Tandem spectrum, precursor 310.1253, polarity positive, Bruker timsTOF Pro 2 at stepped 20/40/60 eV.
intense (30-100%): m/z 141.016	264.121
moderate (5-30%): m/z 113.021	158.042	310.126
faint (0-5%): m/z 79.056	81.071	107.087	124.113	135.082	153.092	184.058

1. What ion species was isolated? [M+H]+
2. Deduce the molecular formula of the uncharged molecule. C16H17F2NO3
3. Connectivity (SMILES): C(=O)(c1cccc(F)c1F)N1C(C(=O)O)CC2CCCCC21
